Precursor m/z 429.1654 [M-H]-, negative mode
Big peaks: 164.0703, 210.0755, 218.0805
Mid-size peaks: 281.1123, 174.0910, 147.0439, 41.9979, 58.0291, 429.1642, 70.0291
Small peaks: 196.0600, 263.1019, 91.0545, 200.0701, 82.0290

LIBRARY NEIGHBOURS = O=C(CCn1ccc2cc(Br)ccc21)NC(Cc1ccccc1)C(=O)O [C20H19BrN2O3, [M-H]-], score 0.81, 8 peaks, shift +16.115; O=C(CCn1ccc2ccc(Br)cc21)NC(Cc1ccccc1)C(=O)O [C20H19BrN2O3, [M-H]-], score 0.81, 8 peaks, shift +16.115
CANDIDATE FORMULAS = C22H26N2O7 (-3.1 ppm), C18H22N8O5 (+3.2 ppm), C23H30ClF3S (+4.2 ppm); 86 CHNOPSFCl formulas within 5 ppm
FORMULA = C22H26N2O7
FRAGMENTS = 281.1123 C13H17N2O5-; 218.0805 C12H12NO3-; 210.0755 C10H12NO4-; 174.0910 C11H12NO-; 164.0703 C9H10NO2-; 147.0439 C9H7O2-; 58.0291 C2H4NO-; 41.9979 CNO-
DIAGNOSTIC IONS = 41.9979 = cyanate
GROUPS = carboxylic acid; amide; methoxy; benzene ring
SMILES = COc1cc(C(=O)NCCC(=O)NC(Cc2ccccc2)C(=O)O)cc(OC)c1OC
INSTRUMENT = Orbitrap ID-X
COLLISION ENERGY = 30% (normalized)
